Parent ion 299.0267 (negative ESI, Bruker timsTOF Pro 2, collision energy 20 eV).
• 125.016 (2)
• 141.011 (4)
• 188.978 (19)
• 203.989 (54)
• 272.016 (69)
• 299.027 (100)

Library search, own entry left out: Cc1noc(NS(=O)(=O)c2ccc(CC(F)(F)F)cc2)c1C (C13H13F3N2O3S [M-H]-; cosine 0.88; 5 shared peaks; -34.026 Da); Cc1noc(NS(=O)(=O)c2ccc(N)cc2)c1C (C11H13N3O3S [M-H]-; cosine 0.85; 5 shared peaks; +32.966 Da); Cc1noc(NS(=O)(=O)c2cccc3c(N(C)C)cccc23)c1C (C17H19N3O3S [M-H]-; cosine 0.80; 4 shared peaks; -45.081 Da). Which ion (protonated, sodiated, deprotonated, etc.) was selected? [M-H]-. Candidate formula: C12H13ClN2O3S. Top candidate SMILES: Cc1ccc(S(=O)(=O)Nc2onc(C)c2C)cc1Cl.
